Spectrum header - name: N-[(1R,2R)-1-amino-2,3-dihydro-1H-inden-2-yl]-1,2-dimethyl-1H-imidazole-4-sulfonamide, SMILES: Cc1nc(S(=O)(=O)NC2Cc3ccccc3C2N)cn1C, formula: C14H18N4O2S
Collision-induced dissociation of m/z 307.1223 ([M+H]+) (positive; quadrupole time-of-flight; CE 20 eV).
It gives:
strong (>30%): 131.074 290.096
medium (5-30%): 130.066 145.044 161.039 226.135
weak (<5%): 97.077 127.033 143.028 307.124
